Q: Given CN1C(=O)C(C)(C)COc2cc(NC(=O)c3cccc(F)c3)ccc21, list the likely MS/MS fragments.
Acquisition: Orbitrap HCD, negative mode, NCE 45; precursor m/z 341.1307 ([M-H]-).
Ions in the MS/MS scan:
# Big peaks, 30-100%
175.0143 270.0439 285.0674
# Mid-size peaks, 5-30%
161.0351 [C8H5N2O2-] 255.0568 271.0882 341.1301 [C19H18FN2O3-]
# Small peaks, 0-5%
95.0298 [C6H4F-] 189.0300 [C9H5N2O3-] 256.0645 269.0365 [C14H6FN2O3-]
